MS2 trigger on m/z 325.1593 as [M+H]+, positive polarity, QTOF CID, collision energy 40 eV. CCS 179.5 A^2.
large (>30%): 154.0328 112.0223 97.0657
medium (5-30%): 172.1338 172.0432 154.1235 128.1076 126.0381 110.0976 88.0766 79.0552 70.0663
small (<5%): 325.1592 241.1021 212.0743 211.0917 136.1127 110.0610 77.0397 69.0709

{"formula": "C16H24N2O3S", "smiles": "Cc1ncsc1CCC(=O)N1CC(C)OC2(CCCOC2)C1"}
